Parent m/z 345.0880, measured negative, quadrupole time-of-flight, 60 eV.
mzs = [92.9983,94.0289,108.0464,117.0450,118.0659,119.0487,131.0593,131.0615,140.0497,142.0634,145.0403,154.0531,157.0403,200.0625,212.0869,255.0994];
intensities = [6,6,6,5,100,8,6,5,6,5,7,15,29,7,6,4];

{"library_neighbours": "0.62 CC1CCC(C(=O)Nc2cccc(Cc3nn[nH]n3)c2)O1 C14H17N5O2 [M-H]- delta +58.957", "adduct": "[M-H]-", "formula": "C15H15ClN6O2", "smiles": "Cc1noc(Cl)c1CCC(=O)Nc1cccc(Cc2nn[nH]n2)c1"}
